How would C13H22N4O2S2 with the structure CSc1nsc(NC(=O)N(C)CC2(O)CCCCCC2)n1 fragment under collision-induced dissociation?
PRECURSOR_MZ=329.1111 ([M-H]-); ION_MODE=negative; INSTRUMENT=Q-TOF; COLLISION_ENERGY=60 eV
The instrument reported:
mz           int          Ion
66.0092      206
68.0011      38
97.9810      999          C2N3S-
111.0806     31           C7H11O-
112.0511     924
145.9858     51           C3H4N3S2-
156.1401     29           C9H18NO-
206.1304     201
CCS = 181.8
